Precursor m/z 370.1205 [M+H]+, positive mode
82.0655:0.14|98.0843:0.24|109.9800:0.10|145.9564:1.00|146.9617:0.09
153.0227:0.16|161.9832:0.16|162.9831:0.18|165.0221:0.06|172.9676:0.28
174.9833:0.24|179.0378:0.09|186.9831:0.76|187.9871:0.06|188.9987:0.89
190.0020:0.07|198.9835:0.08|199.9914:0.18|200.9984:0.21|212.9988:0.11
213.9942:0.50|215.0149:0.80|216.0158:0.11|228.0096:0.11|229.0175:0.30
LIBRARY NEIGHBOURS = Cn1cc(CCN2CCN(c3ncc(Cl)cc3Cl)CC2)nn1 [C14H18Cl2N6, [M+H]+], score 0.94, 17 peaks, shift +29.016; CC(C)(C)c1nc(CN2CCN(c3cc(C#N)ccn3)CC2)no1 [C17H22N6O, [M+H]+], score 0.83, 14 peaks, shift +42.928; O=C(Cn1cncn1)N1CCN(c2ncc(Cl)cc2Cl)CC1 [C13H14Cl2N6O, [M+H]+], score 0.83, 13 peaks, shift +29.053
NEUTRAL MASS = 369.1123
FORMULA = C16H21Cl2N5O
PRECURSOR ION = C16H22Cl2N5O+
SMILES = CC(C)(C)c1nc(CN2CCN(c3ncc(Cl)cc3Cl)CC2)no1
INSTRUMENT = Bruker timsTOF Pro 2
COLLISION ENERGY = 60 eV
CCS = 189.8
